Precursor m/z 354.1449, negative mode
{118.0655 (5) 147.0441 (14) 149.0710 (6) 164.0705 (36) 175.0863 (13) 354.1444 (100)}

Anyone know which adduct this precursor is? [M-H]-
Write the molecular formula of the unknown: C19H21N3O4
Annotated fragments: 175.0863 C10H11N2O-, 164.0705 C9H10NO2-, 147.0441 C9H7O2-
Can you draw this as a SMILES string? O=C(Cn1nc2c(cc1=O)CCCC2)NC(Cc1ccccc1)C(=O)O
MS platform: Orbitrap ID-X
Which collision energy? 20% (normalized)
